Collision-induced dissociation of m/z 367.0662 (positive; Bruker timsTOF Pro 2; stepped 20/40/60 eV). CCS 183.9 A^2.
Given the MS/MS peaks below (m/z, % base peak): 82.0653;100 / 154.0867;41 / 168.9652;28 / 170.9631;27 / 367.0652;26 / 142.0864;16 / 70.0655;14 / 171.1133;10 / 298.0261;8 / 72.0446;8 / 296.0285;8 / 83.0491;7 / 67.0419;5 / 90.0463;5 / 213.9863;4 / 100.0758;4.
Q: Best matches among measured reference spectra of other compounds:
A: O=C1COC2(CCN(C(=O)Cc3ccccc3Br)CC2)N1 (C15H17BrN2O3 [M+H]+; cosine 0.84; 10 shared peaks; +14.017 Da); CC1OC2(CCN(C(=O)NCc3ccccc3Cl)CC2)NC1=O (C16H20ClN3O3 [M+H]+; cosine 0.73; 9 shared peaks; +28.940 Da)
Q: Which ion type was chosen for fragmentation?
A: [M+H]+
Q: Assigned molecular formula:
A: C16H19BrN2O3
Q: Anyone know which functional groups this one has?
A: amide; lactam; benzene ring; piperidine; aryl bromide
Q: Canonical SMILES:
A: c1cc(CC(=O)N2CCC3(CC2)NC(=O)C(C)O3)ccc1Br
Q: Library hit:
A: 8-[2-(4-bromophenyl)acetyl]-2-methyl-1-oxa-4,8-diazaspiro[4.5]decan-3-one
